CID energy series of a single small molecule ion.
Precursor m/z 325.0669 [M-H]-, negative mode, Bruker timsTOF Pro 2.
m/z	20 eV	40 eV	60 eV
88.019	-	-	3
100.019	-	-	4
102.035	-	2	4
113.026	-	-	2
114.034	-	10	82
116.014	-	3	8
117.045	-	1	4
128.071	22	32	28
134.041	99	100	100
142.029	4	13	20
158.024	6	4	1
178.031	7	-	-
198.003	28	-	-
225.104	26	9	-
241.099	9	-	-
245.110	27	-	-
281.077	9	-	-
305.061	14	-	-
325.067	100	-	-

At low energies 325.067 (C14H14FN2O4S-) dominates the spectrum; 134.041 (C8H5FN-) does so at high energies.
- Main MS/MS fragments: 305.061 C14H13N2O4S-, 198.003 C8H5FNO2S-, 134.041 C8H5FN-, 128.071 C6H10NO2-, 114.034 C8H4N-
- Molecular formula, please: C14H15FN2O4S
- Structure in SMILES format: CC1(C(=O)O)CCCN1S(=O)(=O)Cc1cc(C#N)ccc1F
- Which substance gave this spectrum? (2S)-1-[(5-cyano-2-fluorophenyl)methanesulfonyl]-2-methylpyrrolidine-2-carboxylic acid
